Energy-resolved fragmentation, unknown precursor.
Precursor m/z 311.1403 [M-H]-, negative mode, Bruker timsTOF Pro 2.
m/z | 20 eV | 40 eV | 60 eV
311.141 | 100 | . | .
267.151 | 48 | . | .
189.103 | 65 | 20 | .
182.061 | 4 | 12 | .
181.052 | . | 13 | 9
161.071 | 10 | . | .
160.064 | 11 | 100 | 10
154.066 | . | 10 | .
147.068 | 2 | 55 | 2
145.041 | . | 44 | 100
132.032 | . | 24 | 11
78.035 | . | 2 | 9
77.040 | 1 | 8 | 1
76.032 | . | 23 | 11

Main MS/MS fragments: 267.151 C17H19N2O-, 189.103 C11H13N2O-, 182.061 C12H8NO-, 181.052 C12H7NO-, 161.071 C9H9N2O-, 160.064 C9H8N2O-, 147.068 C9H9NO-, 76.032 C6H4-. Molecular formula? C18H20N2O3. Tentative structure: CCC(c1ccncc1)N(CC)C(=O)c1cccc(C(=O)O)c1. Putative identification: 3-{ethyl[1-(pyridin-4-yl)propyl]carbamoyl}benzoic acid.
